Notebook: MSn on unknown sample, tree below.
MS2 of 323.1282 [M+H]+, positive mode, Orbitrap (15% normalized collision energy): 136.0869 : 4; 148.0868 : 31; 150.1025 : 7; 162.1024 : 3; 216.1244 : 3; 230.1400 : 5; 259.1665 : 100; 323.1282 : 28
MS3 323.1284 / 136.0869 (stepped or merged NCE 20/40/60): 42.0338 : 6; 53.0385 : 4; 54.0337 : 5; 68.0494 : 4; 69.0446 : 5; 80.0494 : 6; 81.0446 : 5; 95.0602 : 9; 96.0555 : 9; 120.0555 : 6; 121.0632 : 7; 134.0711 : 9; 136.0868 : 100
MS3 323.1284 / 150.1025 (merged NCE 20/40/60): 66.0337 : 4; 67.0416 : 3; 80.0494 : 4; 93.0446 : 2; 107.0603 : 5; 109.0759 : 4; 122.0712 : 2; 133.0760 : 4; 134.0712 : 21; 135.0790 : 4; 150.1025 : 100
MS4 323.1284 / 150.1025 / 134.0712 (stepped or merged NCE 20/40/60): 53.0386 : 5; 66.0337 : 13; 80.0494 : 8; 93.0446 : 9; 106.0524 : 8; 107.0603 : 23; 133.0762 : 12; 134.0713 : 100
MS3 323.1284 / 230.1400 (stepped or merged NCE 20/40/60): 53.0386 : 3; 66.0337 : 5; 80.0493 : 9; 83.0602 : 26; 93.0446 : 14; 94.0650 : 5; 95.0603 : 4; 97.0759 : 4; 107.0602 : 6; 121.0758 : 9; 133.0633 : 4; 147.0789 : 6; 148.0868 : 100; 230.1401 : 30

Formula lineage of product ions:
C13H19N6O2S+, minus C6H9N3O2S gives C7H10N3+
C13H19N6O2S+, minus C5H7N3O2S gives C8H12N3+, minus CH4 gives C7H8N3+
formula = C13H18N6O2S
smiles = S(=O)(=O)(c1nccn1C)N(C)C1CN(c2ccc(C)nn2)C1
name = N,1-dimethyl-N-[1-(6-methylpyridazin-3-yl)azetidin-3-yl]-1H-imidazole-2-sulfonamide
